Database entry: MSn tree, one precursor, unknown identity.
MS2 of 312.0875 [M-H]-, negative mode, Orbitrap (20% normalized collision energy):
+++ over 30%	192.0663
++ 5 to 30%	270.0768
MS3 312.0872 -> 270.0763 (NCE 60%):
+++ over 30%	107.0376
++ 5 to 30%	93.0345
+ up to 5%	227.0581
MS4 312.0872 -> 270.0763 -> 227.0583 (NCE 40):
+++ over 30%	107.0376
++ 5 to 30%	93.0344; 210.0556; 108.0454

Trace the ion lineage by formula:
C17H14NO5- -(C2H2O)-> C15H12NO4- -(C2H3O)-> C13H9NO3-
Question: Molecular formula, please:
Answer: C17H15NO5
Question: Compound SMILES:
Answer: CC(=O)Nc1ccc(OC2(C)OC(=O)c3ccccc3O2)cc1
Question: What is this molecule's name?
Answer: Parcetasal
